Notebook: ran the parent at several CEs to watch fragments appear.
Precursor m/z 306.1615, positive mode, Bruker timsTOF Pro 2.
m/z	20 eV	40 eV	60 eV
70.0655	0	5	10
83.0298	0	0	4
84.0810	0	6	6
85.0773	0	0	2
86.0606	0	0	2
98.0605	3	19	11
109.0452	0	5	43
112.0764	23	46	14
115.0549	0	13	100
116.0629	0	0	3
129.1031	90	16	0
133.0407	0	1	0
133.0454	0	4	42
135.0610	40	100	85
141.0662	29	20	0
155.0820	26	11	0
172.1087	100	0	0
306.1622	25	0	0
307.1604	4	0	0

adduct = [M+H]+
fragments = 172.1087 C7H14N3O2+, 155.0820 C7H11N2O2+, 141.0662 C6H9N2O2+, 135.0610 C9H8F+, 133.0454 C9H6F+, 129.1031 C6H13N2O+, 112.0764 C6H10NO+, 109.0452 C7H6F+
formula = C16H20FN3O2
smiles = CN1CC(NC(=O)NC2CCc3ccc(F)cc32)CCC1=O
